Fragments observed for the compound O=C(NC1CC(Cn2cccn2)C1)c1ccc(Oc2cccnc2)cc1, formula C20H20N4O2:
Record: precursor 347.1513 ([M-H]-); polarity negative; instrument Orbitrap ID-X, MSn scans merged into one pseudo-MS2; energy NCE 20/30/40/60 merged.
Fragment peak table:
m/z,abundance,ion
66.035,0.06,C4H4N-
94.030,1.00,C5H4NO-
168.045,0.03,C11H6NO-
170.061,0.20,C11H8NO-
212.072,0.10,C13H10NO2-
239.082,0.71,C14H11N2O2-
347.151,0.23,C20H19N4O2-
